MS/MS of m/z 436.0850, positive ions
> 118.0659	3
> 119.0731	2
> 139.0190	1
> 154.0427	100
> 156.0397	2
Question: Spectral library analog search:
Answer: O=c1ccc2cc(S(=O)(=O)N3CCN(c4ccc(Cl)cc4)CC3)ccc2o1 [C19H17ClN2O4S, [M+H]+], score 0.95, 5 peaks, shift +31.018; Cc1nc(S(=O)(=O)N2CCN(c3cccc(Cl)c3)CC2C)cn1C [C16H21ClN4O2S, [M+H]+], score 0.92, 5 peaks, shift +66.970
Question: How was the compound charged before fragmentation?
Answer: [M+H]+
Question: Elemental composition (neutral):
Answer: C18H18ClN5O4S
Question: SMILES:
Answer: Cn1c(=O)[nH]c(=O)c2cc(S(=O)(=O)N3CCN(c4cccc(Cl)c4)CC3)cnc21
Question: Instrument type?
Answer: Bruker timsTOF Pro 2
Question: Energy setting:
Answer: 60 eV
Question: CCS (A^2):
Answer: 203.6
